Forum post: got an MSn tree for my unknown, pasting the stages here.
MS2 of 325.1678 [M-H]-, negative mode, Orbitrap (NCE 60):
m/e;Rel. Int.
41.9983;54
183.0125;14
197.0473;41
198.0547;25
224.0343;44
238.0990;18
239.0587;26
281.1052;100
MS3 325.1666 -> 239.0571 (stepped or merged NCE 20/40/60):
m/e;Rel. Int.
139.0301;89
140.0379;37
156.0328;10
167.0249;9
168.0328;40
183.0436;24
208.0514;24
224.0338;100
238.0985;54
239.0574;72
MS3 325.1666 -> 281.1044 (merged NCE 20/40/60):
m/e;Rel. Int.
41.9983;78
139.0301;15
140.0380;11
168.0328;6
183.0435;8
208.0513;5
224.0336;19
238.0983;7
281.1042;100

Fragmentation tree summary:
C18H21N4O2- -(C6H14)-> C12H7N4O2-
C18H21N4O2- -(C3H8)-> C15H13N4O2-
formula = C18H22N4O2
smiles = CCC(=O)Nc1nn(CC(C)C)c2nc3ccc(OC)cc3cc12
name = N-(1-isobutyl-6-methoxy-1H-pyrazolo[3,4-b]quinolin-3-yl)propanamide
